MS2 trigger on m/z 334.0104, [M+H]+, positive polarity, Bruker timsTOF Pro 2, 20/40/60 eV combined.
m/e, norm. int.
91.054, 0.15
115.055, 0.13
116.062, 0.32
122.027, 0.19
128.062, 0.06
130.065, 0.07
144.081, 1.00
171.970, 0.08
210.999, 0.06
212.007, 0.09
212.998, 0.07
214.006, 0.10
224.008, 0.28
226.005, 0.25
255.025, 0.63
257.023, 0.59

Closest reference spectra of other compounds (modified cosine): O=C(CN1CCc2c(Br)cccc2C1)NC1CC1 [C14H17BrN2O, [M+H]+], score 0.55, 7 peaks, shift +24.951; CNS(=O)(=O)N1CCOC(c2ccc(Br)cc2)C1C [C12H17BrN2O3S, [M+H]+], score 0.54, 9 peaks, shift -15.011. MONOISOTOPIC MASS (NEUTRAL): 333.0034. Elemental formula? C12H16BrNO3S. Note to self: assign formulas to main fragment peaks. 255.025 C11H14BrNO+, 224.008 C10H11BrN+, 144.081 C10H10N+, 122.027 C3H8NO2S+, 116.062 C9H8+. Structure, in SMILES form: CC1C(c2ccc(Br)cc2)OCCN1S(C)(=O)=O.
